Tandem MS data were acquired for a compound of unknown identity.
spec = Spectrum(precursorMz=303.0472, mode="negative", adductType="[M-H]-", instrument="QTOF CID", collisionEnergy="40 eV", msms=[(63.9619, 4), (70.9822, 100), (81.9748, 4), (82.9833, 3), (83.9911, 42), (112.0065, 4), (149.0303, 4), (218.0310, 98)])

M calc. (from [M-H]-): 303.0472 + 1.0073 = 304.0545 Da
Q: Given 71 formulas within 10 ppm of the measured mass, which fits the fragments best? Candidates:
C11H16N2O4S2 -2.2 ppm, 100%
C9H10F2N6O2S -3.0 ppm, 100%
C11H13FN2O5S +5.1 ppm, 100%
Result: C11H16N2O4S2 (-2.2 ppm, RDBE 5). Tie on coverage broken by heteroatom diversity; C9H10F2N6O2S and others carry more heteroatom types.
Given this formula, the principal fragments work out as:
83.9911 C3H2NS-, loss of C8H13NO4S
81.9748 C3NS-, loss of C8H15NO4S
63.9619 O2S-, loss of C11H15N2O2S
Annotation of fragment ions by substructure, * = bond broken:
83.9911 *c1csnc1*
81.9748 *c1csnc1*
The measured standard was methyl 4-{[(1-ethylcyclopropyl)methyl]sulfamoyl}-1,2-thiazole-3-carboxylate (C11H16N2O4S2), SMILES CCC1(CNS(=O)(=O)c2csnc2C(=O)OC)CC1.
